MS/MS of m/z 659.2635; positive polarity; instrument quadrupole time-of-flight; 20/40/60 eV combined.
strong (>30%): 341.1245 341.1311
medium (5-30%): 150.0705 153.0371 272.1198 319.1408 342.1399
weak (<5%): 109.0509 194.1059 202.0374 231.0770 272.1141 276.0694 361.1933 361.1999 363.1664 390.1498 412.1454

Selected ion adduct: [2M+Na]+. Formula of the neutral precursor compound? C17H19FN2O3. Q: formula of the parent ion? C34H38F2N4NaO6+. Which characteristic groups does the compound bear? ester, amide, methoxy, benzene ring, aryl fluoride. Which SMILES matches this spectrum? COC(=O)c1c(C)[nH]c(C(=O)N(C)Cc2ccc(F)cc2)c1C. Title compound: methyl 5-{[(4-fluorophenyl)methyl](methyl)carbamoyl}-2,4-dimethyl-1H-pyrrole-3-carboxylate.
